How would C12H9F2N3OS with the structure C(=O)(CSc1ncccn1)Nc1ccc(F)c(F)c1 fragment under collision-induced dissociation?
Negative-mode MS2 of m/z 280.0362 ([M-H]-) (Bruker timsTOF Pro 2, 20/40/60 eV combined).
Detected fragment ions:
94.0418 3
95.0263 4
111.0025 25 C4H3N2S-
128.0317 3 C6H4F2N-
133.0210 2
153.0277 11
206.0538 100
CCS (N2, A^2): 161.5
